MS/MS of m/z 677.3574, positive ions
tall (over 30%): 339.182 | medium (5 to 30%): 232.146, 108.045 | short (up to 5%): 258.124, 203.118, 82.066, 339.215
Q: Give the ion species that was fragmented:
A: [2M+H]+
Q: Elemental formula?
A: C19H22N4O2
Q: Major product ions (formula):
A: 339.182 C19H23N4O2+; 232.146 C13H18N3O+; 108.045 C6H6NO+
Q: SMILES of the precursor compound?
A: c1cncc(C2C(CNC(=O)c3[nH]ccc3C)CC(=O)N2C2CC2)c1
Q: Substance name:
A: N-{[(2R,3S)-1-cyclopropyl-5-oxo-2-(pyridin-3-yl)pyrrolidin-3-yl]methyl}-3-methyl-1H-pyrrole-2-carboxamide
Q: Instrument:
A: Bruker timsTOF Pro 2
Q: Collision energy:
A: 20/40/60 eV combined
Q: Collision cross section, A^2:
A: 261.6
